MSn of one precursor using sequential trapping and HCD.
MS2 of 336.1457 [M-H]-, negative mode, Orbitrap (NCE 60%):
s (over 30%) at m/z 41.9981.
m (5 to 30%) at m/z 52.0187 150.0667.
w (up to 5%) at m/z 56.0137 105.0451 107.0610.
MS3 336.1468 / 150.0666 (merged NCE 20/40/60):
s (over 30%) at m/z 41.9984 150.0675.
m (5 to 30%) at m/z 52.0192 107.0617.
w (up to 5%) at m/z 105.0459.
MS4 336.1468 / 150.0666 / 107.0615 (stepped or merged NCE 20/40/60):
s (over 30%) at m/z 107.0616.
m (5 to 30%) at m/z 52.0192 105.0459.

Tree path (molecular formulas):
C18H18N5O2-, minus C11H10N2O gives C7H8N3O-, minus CHNO gives C6H7N2-
FORMULA	C18H19N5O2
SMILES	CC(Cc1nc(-c2ccccc2)no1)NC(=O)c1n[nH]c2c1CCC2
